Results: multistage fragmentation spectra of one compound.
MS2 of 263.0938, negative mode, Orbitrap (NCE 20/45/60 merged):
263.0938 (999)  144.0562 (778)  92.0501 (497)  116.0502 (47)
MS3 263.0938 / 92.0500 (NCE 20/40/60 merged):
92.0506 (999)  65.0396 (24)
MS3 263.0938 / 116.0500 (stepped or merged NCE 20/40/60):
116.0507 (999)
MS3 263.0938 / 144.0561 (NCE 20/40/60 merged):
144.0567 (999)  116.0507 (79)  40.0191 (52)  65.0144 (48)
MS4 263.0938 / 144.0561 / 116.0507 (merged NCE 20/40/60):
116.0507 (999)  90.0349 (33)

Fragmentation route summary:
C15H11N4O-, minus C9H5N3O gives C6H6N-
C15H11N4O-, minus C7H5NO gives C8H6N3-, minus N2 gives C8H6N-
Adduct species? [M-H]-. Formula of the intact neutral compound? C15H12N4O. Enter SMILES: O=C(Nc1ccccc1)c1cn[nH]c1-c1ccccn1.
